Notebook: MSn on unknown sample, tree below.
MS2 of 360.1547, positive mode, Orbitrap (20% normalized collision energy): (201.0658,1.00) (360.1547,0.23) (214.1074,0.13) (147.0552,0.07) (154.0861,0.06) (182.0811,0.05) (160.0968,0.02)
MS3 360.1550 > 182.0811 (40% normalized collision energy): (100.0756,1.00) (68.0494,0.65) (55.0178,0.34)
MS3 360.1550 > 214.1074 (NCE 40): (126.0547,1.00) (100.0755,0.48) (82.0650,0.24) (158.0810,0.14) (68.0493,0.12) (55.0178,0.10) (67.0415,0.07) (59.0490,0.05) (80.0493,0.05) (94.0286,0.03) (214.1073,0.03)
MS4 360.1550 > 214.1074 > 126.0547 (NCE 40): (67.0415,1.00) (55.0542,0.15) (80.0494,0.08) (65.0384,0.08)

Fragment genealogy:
C18H22N3O5+ -(C9H10N2O2)-> C9H12NO3+
C18H22N3O5+ -(C8H6N2O)-> C10H16NO4+ -(C4H8O2)-> C6H8NO2+
ADDUCT	[M+H]+
FORMULA	C18H21N3O5
SMILES	COC(=O)C1CC(OC)CN1C(=O)CCn1cnc2ccccc2c1=O
